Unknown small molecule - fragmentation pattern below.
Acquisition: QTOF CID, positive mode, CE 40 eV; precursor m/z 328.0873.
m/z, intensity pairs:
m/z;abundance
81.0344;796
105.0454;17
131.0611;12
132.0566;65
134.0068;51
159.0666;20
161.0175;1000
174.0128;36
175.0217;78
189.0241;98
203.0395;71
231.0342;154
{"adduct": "[M+H]+", "formula": "C15H13N5O2S", "smiles": "O=C(CSc1nnc2[nH]c3ccccc3n12)NCc1ccco1"}
